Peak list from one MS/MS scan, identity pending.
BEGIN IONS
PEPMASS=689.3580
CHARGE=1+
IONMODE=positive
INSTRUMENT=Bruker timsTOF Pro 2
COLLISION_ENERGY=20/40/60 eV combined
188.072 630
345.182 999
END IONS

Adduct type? [2M+H]+. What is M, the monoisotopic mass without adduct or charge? 344.1736. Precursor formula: C38H49N4O8+. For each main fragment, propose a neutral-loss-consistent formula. 345.182 C19H25N2O4+, 188.072 C11H10NO2+. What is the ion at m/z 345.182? C19H25N2O4+. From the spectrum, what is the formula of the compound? C19H24N2O4. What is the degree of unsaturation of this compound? 9. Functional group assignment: carboxylic acid; amide; lactam; benzene ring; piperidine. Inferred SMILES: O=C(O)CCC1CCCN(C(=O)c2ccc(N3CCCC3=O)cc2)C1. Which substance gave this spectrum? 3-{1-[4-(2-oxopyrrolidin-1-yl)benzoyl]piperidin-3-yl}propanoic acid.
